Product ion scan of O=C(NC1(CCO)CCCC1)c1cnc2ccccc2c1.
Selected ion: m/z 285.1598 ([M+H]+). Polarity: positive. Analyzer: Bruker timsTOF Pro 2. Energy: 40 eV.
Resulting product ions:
173.072 100 C10H9N2O+
128.050 18 C9H6N+
130.066 13 C9H8N+
146.061 12
CCS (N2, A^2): 171.7
